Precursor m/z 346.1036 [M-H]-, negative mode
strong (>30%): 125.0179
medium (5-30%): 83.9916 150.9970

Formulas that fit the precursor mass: C17H18FN3O2S (+1.4 ppm), C16H20ClF2NO3 (+2.6 ppm), C12H19ClFN7S (+3.9 ppm), C11H23ClFN3O4S (+7.8 ppm); 79 CHNOPSFCl formulas within 10 ppm. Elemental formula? C17H18FN3O2S. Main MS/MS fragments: 150.9970 C6H3N2OS-; 125.0179 C5H5N2S-; 83.9916 C3H2NS-. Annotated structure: O=C(NCC1(c2cccc(F)c2)CC1)Nc1nc2c(s1)COCC2. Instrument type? Bruker timsTOF Pro 2. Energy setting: 40 eV. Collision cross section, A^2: 188.2.
